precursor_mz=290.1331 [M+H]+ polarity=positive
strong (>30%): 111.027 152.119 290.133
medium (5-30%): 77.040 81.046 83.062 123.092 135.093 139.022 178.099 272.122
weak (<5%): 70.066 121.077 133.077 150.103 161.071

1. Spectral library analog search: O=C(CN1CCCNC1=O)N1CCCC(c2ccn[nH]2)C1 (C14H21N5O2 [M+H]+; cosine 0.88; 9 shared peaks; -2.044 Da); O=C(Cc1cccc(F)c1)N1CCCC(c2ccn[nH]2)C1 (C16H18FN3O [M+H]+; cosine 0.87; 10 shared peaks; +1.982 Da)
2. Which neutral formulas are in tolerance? C14H24ClNOS (-3.1 ppm), C15H19N3OS (+3.3 ppm), C9H22Cl2FN5 (+7.6 ppm), C8H16FN9S (+8.6 ppm); 27 CHNOPSFCl formulas within 10 ppm
3. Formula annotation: C15H19N3OS
4. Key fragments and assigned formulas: 272.122 C15H18N3S+; 178.099 C9H12N3O+; 152.119 C8H14N3+; 139.022 C7H7OS+; 111.027 C6H7S+
5. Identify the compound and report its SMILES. CC(C(=O)N1CCCC(c2ccn[nH]2)C1)c1cccs1
6. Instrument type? Bruker timsTOF Pro 2
7. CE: 20/40/60 eV combined
8. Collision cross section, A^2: 161.2
